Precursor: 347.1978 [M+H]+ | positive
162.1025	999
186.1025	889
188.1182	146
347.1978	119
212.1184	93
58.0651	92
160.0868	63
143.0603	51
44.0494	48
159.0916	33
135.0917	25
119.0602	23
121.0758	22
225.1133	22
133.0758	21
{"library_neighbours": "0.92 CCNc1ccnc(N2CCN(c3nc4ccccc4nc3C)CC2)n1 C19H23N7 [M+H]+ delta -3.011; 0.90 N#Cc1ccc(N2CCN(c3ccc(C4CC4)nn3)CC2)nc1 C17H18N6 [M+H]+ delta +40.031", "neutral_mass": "346.1906", "candidate_formulas": "C20H22N6 (-0.2 ppm), C17H23FN6O (-3.5 ppm), C9H25ClF2N10 (-4.3 ppm); 20 CHNOPSFCl formulas within 5 ppm", "formula": "C20H22N6", "smiles": "Cc1nc2ccccc2nc1N1CCN(c2ccc(C3CC3)nn2)CC1", "instrument": "Orbitrap ID-X", "collision_energy": "NCE 45"}
